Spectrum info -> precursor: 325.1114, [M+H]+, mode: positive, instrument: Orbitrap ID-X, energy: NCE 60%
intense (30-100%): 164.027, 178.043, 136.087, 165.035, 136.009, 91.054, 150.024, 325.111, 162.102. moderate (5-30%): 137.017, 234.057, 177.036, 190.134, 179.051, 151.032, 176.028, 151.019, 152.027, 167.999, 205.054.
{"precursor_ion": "C17H17N4OS+", "fragments": "178.043 C8H8N3S+; 165.035 C7H7N3S+; 164.027 C7H6N3S+", "diagnostic_ions": "91.054 = benzyl/tropylium", "formula": "C17H16N4OS", "groups": "lactam; aniline nitrogen; benzene ring; piperazine; thiophene; pyrimidine", "smiles": "O=C1CN(c2ncnc3ccsc23)CCN1Cc1ccccc1"}
